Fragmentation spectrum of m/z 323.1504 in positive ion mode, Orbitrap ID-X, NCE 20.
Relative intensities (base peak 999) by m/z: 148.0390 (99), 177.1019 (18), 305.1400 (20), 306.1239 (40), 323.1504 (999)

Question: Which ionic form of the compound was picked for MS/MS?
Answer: [M+H]+
Question: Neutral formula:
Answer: C18H18N4O2
Question: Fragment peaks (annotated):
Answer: 306.1239 C18H16N3O2+, 148.0390 C8H6NO2+
Question: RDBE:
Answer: 12
Question: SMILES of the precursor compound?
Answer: CCCn1c(NC(=O)c2cccc(C(N)=O)c2)nc2ccccc21
Question: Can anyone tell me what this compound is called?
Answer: Takinib
